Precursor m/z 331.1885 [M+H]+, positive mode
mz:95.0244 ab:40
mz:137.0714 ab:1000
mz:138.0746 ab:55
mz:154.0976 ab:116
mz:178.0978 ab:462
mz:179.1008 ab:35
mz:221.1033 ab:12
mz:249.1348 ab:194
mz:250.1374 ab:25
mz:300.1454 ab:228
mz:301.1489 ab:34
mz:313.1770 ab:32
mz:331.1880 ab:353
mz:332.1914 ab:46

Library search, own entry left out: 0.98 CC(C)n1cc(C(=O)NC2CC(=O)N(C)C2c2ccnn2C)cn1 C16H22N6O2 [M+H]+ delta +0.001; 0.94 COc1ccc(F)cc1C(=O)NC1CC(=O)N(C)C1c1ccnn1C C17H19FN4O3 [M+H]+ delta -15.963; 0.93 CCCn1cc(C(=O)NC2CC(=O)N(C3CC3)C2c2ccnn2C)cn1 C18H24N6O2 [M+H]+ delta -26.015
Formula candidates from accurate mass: C16H22N6O2 (+2.4 ppm), C12H27FN2O7 (+3.0 ppm), C11H23ClN10 (+5.0 ppm), C18H28F2OS (-5.1 ppm), C8H27ClN10S (-5.2 ppm); 38 CHNOPSFCl formulas within 10 ppm
Molecular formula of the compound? C16H22N6O2
Fragment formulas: 313.1770 C16H21N6O+, 300.1454 C15H18N5O2+, 249.1348 C12H17N4O2+, 178.0978 C9H12N3O+, 154.0976 C7H12N3O+, 137.0714 C7H9N2O+, 95.0244 C4H3N2O+
In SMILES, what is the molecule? CCCn1cc(C(=O)NC2CC(=O)N(C)C2c2ccnn2C)cn1
Instrument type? Bruker timsTOF Pro 2
Collision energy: 20 eV
CCS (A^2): 188.8
